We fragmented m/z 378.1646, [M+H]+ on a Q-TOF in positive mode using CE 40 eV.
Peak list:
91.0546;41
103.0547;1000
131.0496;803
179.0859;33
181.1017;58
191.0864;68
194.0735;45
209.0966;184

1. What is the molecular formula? C22H23N3OS
2. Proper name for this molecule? 1-[2-(2-phenylethyl)benzoyl]-4-(1,3-thiazol-2-yl)piperazine
3. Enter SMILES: O=C(c1ccccc1CCc1ccccc1)N1CCN(c2nccs2)CC1
